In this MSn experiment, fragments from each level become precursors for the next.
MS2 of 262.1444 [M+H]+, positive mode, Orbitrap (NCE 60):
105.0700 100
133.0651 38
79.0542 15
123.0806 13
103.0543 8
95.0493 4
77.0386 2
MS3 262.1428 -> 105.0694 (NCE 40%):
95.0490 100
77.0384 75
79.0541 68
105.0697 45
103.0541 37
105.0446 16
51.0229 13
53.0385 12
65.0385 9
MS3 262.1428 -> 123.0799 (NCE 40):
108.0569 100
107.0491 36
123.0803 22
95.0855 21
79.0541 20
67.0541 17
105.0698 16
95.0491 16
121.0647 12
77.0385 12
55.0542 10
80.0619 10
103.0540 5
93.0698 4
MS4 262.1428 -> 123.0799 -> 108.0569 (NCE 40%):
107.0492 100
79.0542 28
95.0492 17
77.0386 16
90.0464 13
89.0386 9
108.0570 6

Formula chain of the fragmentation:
C15H20NO3+ -(C7H11NO3)-> C8H9+
{"formula": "C15H19NO3", "smiles": "Cc1cccc(C)c1C(=O)N1CCCC(C(=O)O)C1"}
